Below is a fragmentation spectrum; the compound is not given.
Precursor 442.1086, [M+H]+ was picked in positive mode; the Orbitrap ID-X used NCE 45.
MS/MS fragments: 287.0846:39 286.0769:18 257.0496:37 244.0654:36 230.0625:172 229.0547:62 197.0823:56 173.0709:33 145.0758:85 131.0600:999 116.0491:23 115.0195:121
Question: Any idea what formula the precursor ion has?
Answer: C21H21ClN5O2S+
Question: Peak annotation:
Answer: 257.0496 C12H9N4OS+; 244.0654 C11H10N5S+; 229.0547 C11H9N4S+
Question: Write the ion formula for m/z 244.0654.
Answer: C11H10N5S+
Question: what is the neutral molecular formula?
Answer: C21H20ClN5O2S
Question: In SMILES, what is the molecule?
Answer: Cc1cc(C)c(OCC(=O)NCc2ccc(-c3nn4c(C)nnc4s3)cc2)c(Cl)c1
